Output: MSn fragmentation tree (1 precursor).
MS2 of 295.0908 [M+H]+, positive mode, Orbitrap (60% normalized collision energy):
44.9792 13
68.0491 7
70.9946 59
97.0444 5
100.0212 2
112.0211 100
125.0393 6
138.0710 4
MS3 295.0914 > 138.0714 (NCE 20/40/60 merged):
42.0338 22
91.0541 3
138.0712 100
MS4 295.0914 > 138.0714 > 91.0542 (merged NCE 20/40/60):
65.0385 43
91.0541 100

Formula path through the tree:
C14H16FN2O2S+ -(C6H7NO2S)-> C8H9FN+ -(CH2FN)-> C7H7+
Formula: C14H15FN2O2S
Smiles: Cc1ncc(CN(C)C(C(=O)O)c2ccccc2F)s1
